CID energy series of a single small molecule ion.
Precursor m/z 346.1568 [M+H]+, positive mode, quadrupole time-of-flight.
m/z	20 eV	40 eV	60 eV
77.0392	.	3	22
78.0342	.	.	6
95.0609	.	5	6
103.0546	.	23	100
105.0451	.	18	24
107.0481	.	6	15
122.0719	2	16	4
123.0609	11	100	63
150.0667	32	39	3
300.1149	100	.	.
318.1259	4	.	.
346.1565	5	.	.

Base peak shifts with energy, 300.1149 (C16H15FN3O2+) first, then 103.0546 (C8H7+) at the top of the ramp.
Question: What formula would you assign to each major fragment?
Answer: 300.1149 C16H15FN3O2+; 150.0667 C7H8N3O+; 123.0609 C8H8F+; 105.0451 C6H5N2+; 103.0546 C8H7+
Question: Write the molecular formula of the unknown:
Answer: C18H20FN3O3
Question: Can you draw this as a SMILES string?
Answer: c1cc(F)cc(C(C)C(=O)Nc2n[nH]c(C(=O)OCC)c2C2CC2)c1
Question: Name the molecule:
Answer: ethyl 4-cyclopropyl-3-[2-(3-fluorophenyl)propanamido]-1H-pyrazole-5-carboxylate
